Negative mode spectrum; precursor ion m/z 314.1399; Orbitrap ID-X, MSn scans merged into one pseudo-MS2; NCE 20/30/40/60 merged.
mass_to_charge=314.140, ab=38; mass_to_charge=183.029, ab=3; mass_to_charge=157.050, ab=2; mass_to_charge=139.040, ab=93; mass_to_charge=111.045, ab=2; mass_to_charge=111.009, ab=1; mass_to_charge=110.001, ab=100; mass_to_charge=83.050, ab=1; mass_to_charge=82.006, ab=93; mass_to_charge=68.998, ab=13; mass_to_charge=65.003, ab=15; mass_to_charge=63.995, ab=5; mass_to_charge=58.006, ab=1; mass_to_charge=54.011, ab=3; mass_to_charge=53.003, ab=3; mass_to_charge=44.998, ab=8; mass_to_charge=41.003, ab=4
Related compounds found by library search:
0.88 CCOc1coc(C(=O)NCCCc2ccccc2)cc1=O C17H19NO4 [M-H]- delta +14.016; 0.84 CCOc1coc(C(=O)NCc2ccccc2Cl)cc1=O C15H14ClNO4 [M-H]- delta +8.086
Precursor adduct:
[M-H]-
neutral_monoisotopic_mass:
315.1471
Best-fit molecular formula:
C18H21NO4
Calculated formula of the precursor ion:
C18H20NO4-
Can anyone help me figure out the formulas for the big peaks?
139.040 C7H7O3-, 110.001 C5H2O3-, 82.006 C4H2O2-
Give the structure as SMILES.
CCCCc1ccc(NC(=O)c2cc(=O)c(OCC)co2)cc1
